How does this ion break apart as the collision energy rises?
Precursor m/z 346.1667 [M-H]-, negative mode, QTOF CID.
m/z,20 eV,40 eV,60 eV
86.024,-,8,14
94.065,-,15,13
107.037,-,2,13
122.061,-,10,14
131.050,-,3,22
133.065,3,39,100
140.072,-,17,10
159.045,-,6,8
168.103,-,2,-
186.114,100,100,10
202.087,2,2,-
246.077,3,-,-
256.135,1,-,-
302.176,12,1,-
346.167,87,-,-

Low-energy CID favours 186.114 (C9H16NO3-), whereas high-energy CID favours 133.065 (C9H9O-).
Q: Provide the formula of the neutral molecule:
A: C19H25NO5
Q: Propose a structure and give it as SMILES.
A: CCOC1CC(NC(=O)C2CCOc3ccccc32)(C(=O)O)C1(C)C
